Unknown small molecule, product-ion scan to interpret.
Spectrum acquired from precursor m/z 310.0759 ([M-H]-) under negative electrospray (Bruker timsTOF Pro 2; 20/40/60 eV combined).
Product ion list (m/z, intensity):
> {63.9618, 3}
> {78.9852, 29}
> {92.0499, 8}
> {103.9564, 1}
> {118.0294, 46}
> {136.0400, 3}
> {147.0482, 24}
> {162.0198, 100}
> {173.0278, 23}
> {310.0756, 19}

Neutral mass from [M-H]-: 310.0759 + 1.0073 = 311.0832 Da.
Formula: C14H17NO5S, +1.4 ppm, RDBE 7 (one of 54 candidates at 10 ppm).
Working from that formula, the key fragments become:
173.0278 C7H9O3S-, loss of C7H7NO2
162.0198 C8H4NO3-, loss of C6H12O2S
147.0482 C6H11O2S-, loss of C8H5NO3
118.0294 C7H4NO-, loss of C7H12O4S
78.9852 CH3O2S-, loss of C13H13NO3
Each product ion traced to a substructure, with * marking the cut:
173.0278 *C(=O)CS(=O)(=O)C1CCCC1
162.0198 *C(=O)Nc1ccc(C(=O)O)cc1
147.0482 *CS(=O)(=O)C1CCCC1
78.9852 *CS(*)(=O)=O
Solution: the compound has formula C14H17NO5S and SMILES C1CCCC1S(=O)(=O)CC(=O)Nc1ccc(C(=O)O)cc1.
